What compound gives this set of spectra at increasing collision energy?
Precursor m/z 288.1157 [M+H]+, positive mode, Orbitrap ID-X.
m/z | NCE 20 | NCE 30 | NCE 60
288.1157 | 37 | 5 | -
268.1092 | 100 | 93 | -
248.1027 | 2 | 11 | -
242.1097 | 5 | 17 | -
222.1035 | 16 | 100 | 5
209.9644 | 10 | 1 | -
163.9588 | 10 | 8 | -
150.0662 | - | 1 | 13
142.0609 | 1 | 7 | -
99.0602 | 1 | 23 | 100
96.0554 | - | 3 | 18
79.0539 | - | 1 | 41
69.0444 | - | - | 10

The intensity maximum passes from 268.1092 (C12H15FN3O3+) at low energy to 99.0602 (C6H8F+) at high energy.
{"fragments": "268.1092 C12H15FN3O3+, 248.1027 C12H14N3O3+, 242.1097 C11H14F2N3O+, 222.1035 C11H13FN3O+, 150.0662 C7H8N3O+, 99.0602 C6H8F+, 96.0554 C4H6N3+, 79.0539 C6H7+", "formula": "C12H15F2N3O3", "smiles": "O=C(O)Cn1cc(NC(=O)C2CCC(F)(F)CC2)cn1"}
